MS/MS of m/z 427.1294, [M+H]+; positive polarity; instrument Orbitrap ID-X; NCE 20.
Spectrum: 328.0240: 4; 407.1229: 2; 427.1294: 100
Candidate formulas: C16H20F2N8S2 (+0.2 ppm), C18H18N8O3S (-0.3 ppm), C20H21F3N2O3S (-0.9 ppm), C12H25F2N2O10P (+1.5 ppm), C16H25Cl2FN4O4 (-3.7 ppm); 128 CHNOPSFCl formulas within 5 ppm. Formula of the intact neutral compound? C20H21F3N2O3S. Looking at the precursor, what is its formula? C20H22F3N2O3S+. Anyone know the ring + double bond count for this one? 10. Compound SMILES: O=C(c1ccc(NS(=O)(=O)c2cccc(C(F)(F)F)c2)cc1)N1CCCCCC1.
